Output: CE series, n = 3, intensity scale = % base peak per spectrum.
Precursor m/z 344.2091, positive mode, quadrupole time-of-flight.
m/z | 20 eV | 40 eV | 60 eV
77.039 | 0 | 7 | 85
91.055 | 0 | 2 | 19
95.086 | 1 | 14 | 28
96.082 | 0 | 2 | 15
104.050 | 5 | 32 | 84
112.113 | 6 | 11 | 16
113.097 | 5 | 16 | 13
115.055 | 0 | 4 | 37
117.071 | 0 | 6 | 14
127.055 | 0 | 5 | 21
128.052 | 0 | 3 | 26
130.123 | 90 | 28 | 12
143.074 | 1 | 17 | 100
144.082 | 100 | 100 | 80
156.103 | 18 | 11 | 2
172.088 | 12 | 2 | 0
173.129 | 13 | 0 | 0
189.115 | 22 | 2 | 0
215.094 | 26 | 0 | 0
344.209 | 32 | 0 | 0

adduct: [M+H]+
formula: C18H25N5O2
smiles: CCC1(CO)CCCN1C(=O)NC(C)c1cn(-c2ccccc2)nn1
name: 2-ethyl-2-(hydroxymethyl)-N-[1-(1-phenyl-1H-1,2,3-triazol-4-yl)ethyl]pyrrolidine-1-carboxamide
